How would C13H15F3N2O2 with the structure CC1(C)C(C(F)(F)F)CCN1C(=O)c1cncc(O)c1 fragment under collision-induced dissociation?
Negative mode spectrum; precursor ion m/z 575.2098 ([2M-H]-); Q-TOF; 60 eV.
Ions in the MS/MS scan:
- abundant: 287.1015
- less abundant: 227.0828
Ion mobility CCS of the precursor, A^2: 220.6
